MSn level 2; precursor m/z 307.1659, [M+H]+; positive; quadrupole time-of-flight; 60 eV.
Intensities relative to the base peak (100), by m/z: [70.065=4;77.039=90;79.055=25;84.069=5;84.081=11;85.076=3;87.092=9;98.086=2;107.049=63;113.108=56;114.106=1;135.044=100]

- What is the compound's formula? C16H22N2O4
- Resolved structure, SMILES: Cc1ccc(C(=O)N2CCN(C(C)CC(=O)O)CC2)c(O)c1
- Which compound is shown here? 3-[4-(2-hydroxy-4-methylbenzoyl)piperazin-1-yl]butanoic acid
